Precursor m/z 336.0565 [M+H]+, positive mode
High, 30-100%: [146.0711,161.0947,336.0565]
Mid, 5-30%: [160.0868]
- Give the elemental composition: C15H14ClN3O2S
- Which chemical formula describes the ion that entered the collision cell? C15H15ClN3O2S+
- Predicted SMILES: Cc1cc2nc(NS(=O)(=O)c3ccc(Cl)cc3)[nH]c2cc1C
- Which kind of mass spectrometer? Orbitrap ID-X
- CE: merged NCE 20/30/60
